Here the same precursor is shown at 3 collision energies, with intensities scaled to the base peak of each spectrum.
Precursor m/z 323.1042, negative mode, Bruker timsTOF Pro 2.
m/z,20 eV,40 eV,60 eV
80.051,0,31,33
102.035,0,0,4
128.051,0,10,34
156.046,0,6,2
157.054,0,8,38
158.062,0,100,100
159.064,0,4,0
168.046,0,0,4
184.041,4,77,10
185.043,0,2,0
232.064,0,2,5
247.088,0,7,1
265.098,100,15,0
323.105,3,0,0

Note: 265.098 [C16H13N2O2-] is the top peak at low CE, replaced by 158.062 [C10H8NO-] once the energy is high.
Fragmented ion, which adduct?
[M-H]-
What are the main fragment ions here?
265.098 C16H13N2O2-; 184.041 C11H6NO2-; 158.062 C10H8NO-; 157.054 C10H7NO-; 128.051 C9H6N-; 80.051 C5H6N-
Molecular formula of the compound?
C18H16N2O4
Molecular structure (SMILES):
Cc1c[nH]cc1C(=O)Nc1ccc(OCC(=O)O)c2ccccc12
Structure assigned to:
2-{[4-(4-methyl-1H-pyrrole-3-amido)naphthalen-1-yl]oxy}acetic acid
